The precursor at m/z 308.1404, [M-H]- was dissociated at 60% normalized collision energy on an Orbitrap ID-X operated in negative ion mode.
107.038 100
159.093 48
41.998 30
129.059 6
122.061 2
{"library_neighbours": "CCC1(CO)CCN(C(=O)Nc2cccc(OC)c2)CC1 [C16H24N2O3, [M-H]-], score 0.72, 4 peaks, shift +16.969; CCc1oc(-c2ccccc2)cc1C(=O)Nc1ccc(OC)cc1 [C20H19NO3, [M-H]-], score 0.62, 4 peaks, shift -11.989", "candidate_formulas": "C18H19N3O2 (-0.2 ppm), C10H20F5N3O2 (+0.4 ppm), C15H23ClF3N (+1.8 ppm), C12H25Cl2N5 (-3.3 ppm), C11H16FN9O (+4.8 ppm); 14 CHNOPSFCl formulas within 5 ppm", "formula": "C18H19N3O2", "precursor_ion": "C18H18N3O2-", "fragments": "159.093 C10H11N2-, 129.059 C9H7N-, 107.038 C6H5NO-, 41.998 CNO-", "diagnostic_ions": "41.998 = cyanate", "rdbe": "11", "class": "Benzenoids / Benzene and substituted derivatives", "smiles": "COc1ccccc1NC(=O)NCCc1c[nH]c2ccccc12"}
